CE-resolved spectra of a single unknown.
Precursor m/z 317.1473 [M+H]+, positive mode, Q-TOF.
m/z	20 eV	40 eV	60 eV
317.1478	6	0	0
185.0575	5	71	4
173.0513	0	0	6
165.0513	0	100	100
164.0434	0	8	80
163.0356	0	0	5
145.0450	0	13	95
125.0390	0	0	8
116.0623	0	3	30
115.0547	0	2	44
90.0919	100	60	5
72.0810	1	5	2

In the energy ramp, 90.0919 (C4H12NO+) starts as the base peak and 165.0513 (C10H7F2+) ends as it.
Which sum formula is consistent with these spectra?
C15H19F3N2O2
Inferred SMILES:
CCC(CO)NC(=O)NC1(C(F)(F)F)CCc2ccccc21
Can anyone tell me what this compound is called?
3-[(2R)-1-hydroxybutan-2-yl]-1-[1-(trifluoromethyl)-2,3-dihydro-1H-inden-1-yl]urea
